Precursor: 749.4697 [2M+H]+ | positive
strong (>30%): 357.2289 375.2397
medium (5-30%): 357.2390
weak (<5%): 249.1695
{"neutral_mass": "374.2318", "formula": "C20H30N4O3", "smiles": "Cn1cncc1C1CN(C(=O)CC2(O)CCCC2)CC1CNC(=O)C1CC1", "instrument": "Bruker timsTOF Pro 2", "collision_energy": "stepped 20/40/60 eV", "ccs": "273.7"}
